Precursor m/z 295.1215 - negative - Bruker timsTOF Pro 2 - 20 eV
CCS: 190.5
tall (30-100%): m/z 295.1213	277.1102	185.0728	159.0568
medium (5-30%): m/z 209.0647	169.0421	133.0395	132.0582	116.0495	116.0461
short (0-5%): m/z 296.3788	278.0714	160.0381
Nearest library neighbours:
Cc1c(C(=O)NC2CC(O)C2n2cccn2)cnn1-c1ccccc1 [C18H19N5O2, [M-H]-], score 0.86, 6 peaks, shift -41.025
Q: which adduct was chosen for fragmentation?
[M-H]-
Determine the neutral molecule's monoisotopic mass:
296.1273
State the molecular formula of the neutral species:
C16H16N4O2
Compute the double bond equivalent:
11
Structure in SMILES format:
Cc1cc(C#N)ccc1C(=O)NC1CC(O)C1n1cccn1
What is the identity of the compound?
4-cyano-N-[(1S,2R,3R)-3-hydroxy-2-(1H-pyrazol-1-yl)cyclobutyl]-2-methylbenzamide
